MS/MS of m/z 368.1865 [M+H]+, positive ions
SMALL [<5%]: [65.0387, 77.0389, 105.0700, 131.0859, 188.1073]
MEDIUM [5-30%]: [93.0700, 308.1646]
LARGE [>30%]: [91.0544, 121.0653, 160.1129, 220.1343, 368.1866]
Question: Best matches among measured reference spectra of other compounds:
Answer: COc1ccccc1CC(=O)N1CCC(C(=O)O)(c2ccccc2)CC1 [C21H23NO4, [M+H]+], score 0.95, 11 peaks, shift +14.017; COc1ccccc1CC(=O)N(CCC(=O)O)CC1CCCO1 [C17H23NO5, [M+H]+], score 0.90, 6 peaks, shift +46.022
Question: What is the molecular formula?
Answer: C22H25NO4
Question: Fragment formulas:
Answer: 308.1646 C20H22NO2+; 220.1343 C13H18NO2+; 188.1073 C12H14NO+; 160.1129 C11H14N+; 131.0859 C10H11+; 121.0653 C8H9O+; 93.0700 C7H9+; 91.0544 C7H7+
Question: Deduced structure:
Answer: COC(=O)C1(c2ccccc2)CCN(C(=O)Cc2ccccc2OC)CC1
Question: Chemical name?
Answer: methyl 1-[2-(2-methoxyphenyl)acetyl]-4-phenylpiperidine-4-carboxylate
Question: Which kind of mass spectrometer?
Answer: Bruker timsTOF Pro 2
Question: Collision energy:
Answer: stepped 20/40/60 eV
Question: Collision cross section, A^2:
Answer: 189.8
